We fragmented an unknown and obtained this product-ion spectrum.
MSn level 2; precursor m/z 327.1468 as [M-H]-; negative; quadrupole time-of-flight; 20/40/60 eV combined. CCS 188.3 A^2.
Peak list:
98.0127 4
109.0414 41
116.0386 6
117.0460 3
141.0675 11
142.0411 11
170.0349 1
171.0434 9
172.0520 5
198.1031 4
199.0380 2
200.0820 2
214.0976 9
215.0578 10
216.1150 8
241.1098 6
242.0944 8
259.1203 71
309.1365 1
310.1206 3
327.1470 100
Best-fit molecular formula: C17H20N4O3
Structure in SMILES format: CC(C)C(NC(=O)c1cccc(-c2noc(C3CC3)n2)c1)C(N)=O
Exam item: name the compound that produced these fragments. 2-{[3-(5-cyclopropyl-1,2,4-oxadiazol-3-yl)phenyl]formamido}-3-methylbutanamide
